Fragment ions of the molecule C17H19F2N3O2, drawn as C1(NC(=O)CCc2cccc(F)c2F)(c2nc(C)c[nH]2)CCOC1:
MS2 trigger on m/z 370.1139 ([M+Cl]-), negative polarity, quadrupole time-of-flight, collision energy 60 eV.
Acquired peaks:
(164.0525,57%)
(162.0551,13%)
(162.0363,100%) "C9H5FNO-"
(149.0737,26%)
(149.0699,11%)
(146.0419,35%)
(145.0413,7%)
(144.0442,19%) "C9H6NO-"
(142.0304,9%) "C9H4NO-"
(136.0554,9%) "C8H7FN-"
(134.0400,44%) "C8H5FN-"
(121.0772,96%) "C7H9N2-"
(120.0706,21%)
(116.0489,18%) "C8H6N-"
CCS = 183.4
